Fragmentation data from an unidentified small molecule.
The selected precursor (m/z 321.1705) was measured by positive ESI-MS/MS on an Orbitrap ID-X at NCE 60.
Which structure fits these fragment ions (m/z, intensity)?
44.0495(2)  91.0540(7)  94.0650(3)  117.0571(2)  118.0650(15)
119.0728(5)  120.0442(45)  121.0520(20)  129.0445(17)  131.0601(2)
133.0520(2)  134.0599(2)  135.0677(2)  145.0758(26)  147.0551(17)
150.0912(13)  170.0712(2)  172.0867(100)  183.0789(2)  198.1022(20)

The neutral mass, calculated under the [M+H]+ assumption, is 321.1705 - 1.0073 = 320.1632 Da.
14 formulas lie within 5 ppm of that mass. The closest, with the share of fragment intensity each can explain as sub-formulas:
C9H18F2N10O -0.3 ppm, 80%
C11H24N6O3S +0.5 ppm, 17%
C19H20N4O -1.5 ppm, 100%
C13H25ClF4N2 -3.2 ppm, 41%
C12H17FN10 +3.3 ppm, 67%
Final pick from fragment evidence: C19H20N4O, at -1.5 ppm, RDBE 12.
How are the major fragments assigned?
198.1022 C12H12N3+, loss of C7H9NO
172.0867 C10H10N3+, loss of C9H11NO
145.0758 C9H9N2+, loss of C10H12N2O
121.0520 C7H7NO+, loss of C12H14N3
120.0442 C7H6NO+, loss of C12H15N3
Parts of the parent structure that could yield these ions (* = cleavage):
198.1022 *CCN(CC*)c1cnc2ccccc2n1
121.0520 *N(*)c1ccccc1OC
120.0442 *N(*)c1ccccc1OC
Note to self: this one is C1CN(c2cnc3ccccc3n2)CCN1c1ccccc1OC, C19H20N4O.
